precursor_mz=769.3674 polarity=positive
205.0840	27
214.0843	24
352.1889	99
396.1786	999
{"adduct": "[2M+Na]+", "neutral_mass": "373.1889", "formula": "C21H27NO5", "smiles": "COc1cc2c(cc1OC)C(CC(=O)O)N(C(=O)CC1C=CCCC1)CC2", "instrument": "Bruker timsTOF Pro 2", "collision_energy": "40 eV", "ccs": "267.6"}
